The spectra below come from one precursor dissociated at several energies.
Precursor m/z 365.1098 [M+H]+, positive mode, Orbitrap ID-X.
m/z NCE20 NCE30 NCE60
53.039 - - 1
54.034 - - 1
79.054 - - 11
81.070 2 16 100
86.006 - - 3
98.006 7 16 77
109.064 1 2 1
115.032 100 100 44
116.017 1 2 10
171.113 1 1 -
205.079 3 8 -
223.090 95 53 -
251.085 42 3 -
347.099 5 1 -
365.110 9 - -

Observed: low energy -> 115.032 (C4H7N2S+) base peak; high energy -> 81.070 (C6H9+) base peak.
{"formula": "C16H20N4O2S2", "smiles": "O=C(NCc1nccs1)C1CCC(C(=O)NCc2nccs2)CC1"}
